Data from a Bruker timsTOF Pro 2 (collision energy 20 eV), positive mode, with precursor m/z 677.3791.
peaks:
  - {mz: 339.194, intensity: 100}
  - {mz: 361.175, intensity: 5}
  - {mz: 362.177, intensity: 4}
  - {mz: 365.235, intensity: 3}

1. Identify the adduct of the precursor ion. [2M+H]+
2. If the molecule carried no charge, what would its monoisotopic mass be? 338.1855
3. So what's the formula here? C18H22N6O
